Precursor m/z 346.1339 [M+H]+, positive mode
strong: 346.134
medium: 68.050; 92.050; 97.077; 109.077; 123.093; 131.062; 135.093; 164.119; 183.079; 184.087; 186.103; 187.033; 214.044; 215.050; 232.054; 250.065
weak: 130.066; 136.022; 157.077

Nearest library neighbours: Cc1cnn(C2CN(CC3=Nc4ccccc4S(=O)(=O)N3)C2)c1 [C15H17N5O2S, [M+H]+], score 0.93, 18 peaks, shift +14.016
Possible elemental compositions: C11H22F3N5S2 (-0.7 ppm), C13H20FN5O3S (-1.3 ppm), C16H19N5O2S (+2.0 ppm), C20H21ClFNO (-8.5 ppm), C12H23Cl2F2N5 (-9.4 ppm); 67 CHNOPSFCl formulas within 10 ppm
What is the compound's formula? C16H19N5O2S
Putative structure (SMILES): Cc1cc(C)n(C2CN(CC3=Nc4ccccc4S(=O)(=O)N3)C2)n1
What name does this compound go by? 3-{[3-(3,5-dimethyl-1H-pyrazol-1-yl)azetidin-1-yl]methyl}-2H-1lambda6,2,4-benzothiadiazine-1,1-dione
Instrument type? Bruker timsTOF Pro 2
Which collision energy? stepped 20/40/60 eV
Collision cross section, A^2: 175.6
